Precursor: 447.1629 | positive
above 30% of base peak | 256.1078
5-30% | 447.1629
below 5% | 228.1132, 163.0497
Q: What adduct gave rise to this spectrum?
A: [M+H]+
Q: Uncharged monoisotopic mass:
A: 446.1566
Q: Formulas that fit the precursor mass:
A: C14H25F3N6O5S (-0.7 ppm), C15H27ClN10S2 (+1.4 ppm), C22H21F3N4O3 (-2.1 ppm), C17H33ClFN2O4PS (-3.4 ppm), C23H26O9 (-4.6 ppm); 127 CHNOPSFCl formulas within 5 ppm
Q: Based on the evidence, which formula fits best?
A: C22H21F3N4O3
Q: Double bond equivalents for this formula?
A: 13
Q: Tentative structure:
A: COc1ccc(C(F)(F)F)cc1NC(=O)C1CCCN(c2ccc(-c3ccco3)nn2)C1
Q: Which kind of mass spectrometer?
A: Orbitrap ID-X
Q: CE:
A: 30% (normalized)
